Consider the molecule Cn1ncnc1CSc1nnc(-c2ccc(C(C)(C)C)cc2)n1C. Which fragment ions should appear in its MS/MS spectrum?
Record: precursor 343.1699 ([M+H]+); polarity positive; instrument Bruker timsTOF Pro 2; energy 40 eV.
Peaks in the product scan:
LARGE (over 30%): 96.0559 [C4H6N3+], 128.0281 [C4H6N3S+], 216.1499 [C13H18N3+] | MEDIUM (5 to 30%): 110.0352, 200.1178 [C12H14N3+], 201.1263 [C12H15N3+], 232.0906 [C12H14N3S+], 246.1060 [C13H16N3S+], 247.1139 [C13H17N3S+], 310.1893, 343.1689 [C17H23N6S+] | SMALL (up to 5%): 186.1030
Ion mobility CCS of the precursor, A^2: 192.2
